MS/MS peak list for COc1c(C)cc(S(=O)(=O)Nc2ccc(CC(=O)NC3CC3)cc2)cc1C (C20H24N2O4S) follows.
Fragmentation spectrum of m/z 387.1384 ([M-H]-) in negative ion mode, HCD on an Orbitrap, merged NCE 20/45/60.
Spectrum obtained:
above 30% of base peak: 224.106 308.151 387.137 [C20H23N2O4S-]
5-30%: 136.052 147.080 185.026 [C8H9O3S-] 209.083 225.114 268.132 307.143
below 5%: 41.998 [CNO-] 63.962 [O2S-] 171.080 184.018 184.088 199.111 289.076 372.113 [C19H20N2O4S-]
